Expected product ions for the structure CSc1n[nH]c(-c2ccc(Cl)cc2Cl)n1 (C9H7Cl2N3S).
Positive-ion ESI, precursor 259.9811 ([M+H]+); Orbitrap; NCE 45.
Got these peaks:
171.972	100
244.958	36	C8H5Cl2N3S+
89.017	31
259.981	22	C9H8Cl2N3S+
62.006	16
43.029	13
74.006	9
186.983	5
159.972	5
73.993	5
185.975	5
46.995	5	CH3S+
